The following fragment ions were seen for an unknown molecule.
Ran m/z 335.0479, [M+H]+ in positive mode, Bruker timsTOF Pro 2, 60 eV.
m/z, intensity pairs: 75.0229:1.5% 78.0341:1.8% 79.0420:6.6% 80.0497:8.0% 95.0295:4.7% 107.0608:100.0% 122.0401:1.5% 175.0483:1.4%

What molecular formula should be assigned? C13H10F4N2O2S. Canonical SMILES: O=S(=O)(c1ccccc1F)N(CC(F)(F)F)c1ccncc1.
